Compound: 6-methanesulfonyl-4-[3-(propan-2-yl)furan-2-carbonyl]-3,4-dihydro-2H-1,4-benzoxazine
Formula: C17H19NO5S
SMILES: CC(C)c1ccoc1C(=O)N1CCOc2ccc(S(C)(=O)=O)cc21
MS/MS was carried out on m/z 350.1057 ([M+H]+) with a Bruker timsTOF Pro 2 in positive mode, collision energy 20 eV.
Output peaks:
pico 136.0527 intens. 0.04 C8H8O2+, pico 137.0603 intens. 0.48 C8H9O2+,
pico 198.0219 intens. 0.03 C8H8NO3S+, pico 212.0382 intens. 0.18 C9H10NO3S+,
pico 240.0331 intens. 0.81 C10H10NO4S+, pico 242.0313 intens. 0.06,
pico 271.1209 intens. 0.20 C16H17NO3+, pico 308.0590 intens. 0.11 C14H14NO5S+,
pico 350.1065 intens. 1.00 C17H20NO5S+
Collision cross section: 176.1
